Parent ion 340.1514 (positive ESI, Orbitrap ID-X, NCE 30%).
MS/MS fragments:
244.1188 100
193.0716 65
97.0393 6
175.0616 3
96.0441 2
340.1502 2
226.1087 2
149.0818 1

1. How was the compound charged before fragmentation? [M+H]+
2. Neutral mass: 339.1444
3. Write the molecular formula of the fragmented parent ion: C16H18N7O2+
4. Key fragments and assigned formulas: 244.1188 C12H14N5O+; 97.0393 C4H5N2O+
5. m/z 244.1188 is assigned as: C12H14N5O+
6. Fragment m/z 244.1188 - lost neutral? C4H4N2O
7. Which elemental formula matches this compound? C16H17N7O2
8. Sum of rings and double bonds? 12
9. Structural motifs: amide; pyrrolidine; pyrimidine
10. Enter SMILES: Cc1cc(C)n2nc(C(=O)N3CCC(Oc4ncccn4)C3)nc2n1
